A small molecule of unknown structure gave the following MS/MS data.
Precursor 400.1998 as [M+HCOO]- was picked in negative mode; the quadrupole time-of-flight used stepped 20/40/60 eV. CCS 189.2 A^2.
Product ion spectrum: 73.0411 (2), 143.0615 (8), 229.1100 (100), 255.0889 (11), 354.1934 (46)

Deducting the [M+HCOO]- adduct from the precursor gives 400.1998 - 44.9982 = 355.2016 Da.
Mass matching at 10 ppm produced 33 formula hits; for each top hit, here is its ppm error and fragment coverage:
C10H27FN9O2P +1.9 ppm, 100%
C19H25N5O2 +2.2 ppm, 100%
C17H30N3O3P -2.5 ppm, 100%
C16H26F5N3 -8.7 ppm, 95%
Tied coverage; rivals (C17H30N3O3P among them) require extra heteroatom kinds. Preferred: C19H25N5O2, +2.2 ppm, RDBE 10.
With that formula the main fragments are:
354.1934 C19H24N5O2-, loss of formic acid from the adduct (CH2O2)
255.0889 C13H11N4O2-, loss of C7H15NO2
229.1100 C12H13N4O-, loss of C8H13NO3
143.0615 C9H7N2-, loss of C11H19N3O4
These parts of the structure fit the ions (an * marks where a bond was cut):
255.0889 *C(=O)NCC(=O)NCc1ccc(-c2ccn[nH]2)cc1
229.1100 *NCC(=O)NCc1ccc(-c2ccn[nH]2)cc1
143.0615 *c1ccc(-c2ccn[nH]2)cc1
It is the C19H25N5O2 compound drawn as C(NC(=O)NC1CCCCC1)C(=O)NCc1ccc(-c2ccn[nH]2)cc1.
